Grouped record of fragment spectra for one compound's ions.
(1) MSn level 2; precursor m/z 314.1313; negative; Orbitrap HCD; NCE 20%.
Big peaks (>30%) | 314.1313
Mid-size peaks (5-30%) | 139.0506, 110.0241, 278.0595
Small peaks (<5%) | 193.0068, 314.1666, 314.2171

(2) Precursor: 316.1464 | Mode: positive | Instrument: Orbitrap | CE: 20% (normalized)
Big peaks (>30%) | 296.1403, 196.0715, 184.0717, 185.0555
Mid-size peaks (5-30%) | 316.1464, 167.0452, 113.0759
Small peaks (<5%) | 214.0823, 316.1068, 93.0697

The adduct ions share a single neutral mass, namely 315.1386 from 314.1313 as [M-H]-, 315.1391 from 316.1464 as [M+H]+.
Formula: C14H19F2N3O3
Fragments: from the [M+H]+ precursor, 296.1403 C14H19FN3O3+, 196.0715 C8H10N3O3+, 184.0717 C7H10N3O3+, 167.0452 C7H7N2O3+, 113.0759 C7H10F+
Smiles: O=C1NC(=O)C2CN(C(=O)NCC3CCCCC3(F)F)CC12
